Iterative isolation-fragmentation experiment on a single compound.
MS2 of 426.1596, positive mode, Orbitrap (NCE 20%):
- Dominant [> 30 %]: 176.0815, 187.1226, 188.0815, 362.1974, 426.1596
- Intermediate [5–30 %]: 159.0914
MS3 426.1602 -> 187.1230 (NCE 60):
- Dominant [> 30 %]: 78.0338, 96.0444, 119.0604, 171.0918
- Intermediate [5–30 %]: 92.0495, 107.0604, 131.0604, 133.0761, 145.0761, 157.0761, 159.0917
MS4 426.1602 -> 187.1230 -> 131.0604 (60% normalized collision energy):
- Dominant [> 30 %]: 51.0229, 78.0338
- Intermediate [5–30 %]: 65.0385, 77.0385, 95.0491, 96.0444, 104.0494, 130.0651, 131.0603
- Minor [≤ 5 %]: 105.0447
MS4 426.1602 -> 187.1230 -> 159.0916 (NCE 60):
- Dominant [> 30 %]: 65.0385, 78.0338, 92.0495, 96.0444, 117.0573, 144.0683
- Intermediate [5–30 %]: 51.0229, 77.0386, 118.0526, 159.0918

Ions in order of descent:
C21H24N5O3S+ -(C9H9N3O3S)-> C12H15N2+ -(C4H8)-> C8H7N2+
C21H24N5O3S+ -(C9H9N3O3S)-> C12H15N2+ -(C2H4)-> C10H11N2+
ADDUCT: [M+H]+
FORMULA: C21H23N5O3S
SMILES: Cc1nc2ccccn2c1C(=O)N1CCC(N2c3ccccc3N(C)S2(=O)=O)CC1
